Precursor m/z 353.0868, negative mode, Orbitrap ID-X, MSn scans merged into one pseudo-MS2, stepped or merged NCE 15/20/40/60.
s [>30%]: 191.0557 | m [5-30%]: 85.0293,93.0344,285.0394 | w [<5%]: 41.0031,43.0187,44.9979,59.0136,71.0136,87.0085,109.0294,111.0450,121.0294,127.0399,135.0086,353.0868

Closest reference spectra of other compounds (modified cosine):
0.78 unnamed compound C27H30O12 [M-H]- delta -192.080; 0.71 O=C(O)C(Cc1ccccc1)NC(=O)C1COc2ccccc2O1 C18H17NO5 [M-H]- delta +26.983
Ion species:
[M-H]-
Suggest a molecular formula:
C16H18O9
Product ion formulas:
285.0394 C15H9O6-; 191.0557 C7H11O6-; 93.0344 C6H5O-; 85.0293 C4H5O2-; 44.9979 CHO2-
npclassifier:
Shikimates and Phenylpropanoids > Phenylpropanoids (C6-C3) > Cinnamic acids and derivatives
SMILES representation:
O=C(C=Cc1ccc(O)c(O)c1)OC1(C(=O)O)CC(O)C(O)C(O)C1
Record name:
1-Caffeoylquinic acid
